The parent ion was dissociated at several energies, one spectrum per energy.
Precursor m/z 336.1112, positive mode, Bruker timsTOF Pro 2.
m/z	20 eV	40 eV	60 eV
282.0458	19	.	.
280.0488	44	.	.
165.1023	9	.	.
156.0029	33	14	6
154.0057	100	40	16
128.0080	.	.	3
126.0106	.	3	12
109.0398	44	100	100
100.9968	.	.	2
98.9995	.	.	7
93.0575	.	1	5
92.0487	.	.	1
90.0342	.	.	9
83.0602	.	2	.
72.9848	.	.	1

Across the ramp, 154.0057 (C7H5ClNO+) is the base peak at the low end and 109.0398 (C5H5N2O+) at the high end.
Which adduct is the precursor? [M+H]+. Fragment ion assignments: 280.0488 C12H11ClN3O3+, 154.0057 C7H5ClNO+, 126.0106 C6H5ClN+, 109.0398 C5H5N2O+. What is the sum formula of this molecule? C16H18ClN3O3. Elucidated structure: Cc1cc(C(=O)Nc2ccc(C(=O)O)c(Cl)c2)nn1C(C)(C)C. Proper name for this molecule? 4-(1-tert-butyl-5-methyl-1H-pyrazole-3-amido)-2-chlorobenzoic acid.
